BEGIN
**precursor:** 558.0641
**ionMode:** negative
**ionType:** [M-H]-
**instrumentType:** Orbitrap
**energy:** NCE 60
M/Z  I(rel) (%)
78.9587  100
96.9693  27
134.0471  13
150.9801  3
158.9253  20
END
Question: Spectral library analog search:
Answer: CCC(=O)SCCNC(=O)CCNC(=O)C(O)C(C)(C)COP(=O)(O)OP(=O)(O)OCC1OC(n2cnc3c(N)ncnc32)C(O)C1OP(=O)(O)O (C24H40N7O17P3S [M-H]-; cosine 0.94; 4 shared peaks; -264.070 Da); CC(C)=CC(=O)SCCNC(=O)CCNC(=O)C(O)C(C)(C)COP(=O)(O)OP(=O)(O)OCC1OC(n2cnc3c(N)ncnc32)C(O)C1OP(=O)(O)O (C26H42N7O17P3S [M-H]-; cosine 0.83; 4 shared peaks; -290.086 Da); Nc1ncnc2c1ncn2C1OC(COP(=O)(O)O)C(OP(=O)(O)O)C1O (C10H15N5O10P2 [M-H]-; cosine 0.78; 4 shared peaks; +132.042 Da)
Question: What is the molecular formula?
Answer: C15H23N5O14P2
Question: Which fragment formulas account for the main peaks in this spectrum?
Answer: 158.9253 HO6P2-; 96.9693 H2O4P-; 78.9587 O3P-
Question: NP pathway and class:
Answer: Carbohydrates; Nucleosides
Question: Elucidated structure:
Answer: Nc1ncnc2c1ncn2C1OC(COP(=O)(O)OP(=O)(O)OCC(O)C(O)C(O)C=O)C(O)C1O
Question: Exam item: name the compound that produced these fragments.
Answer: Adenosine 5'-diphosphoribose
Question: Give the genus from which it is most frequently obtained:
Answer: Phaseolus
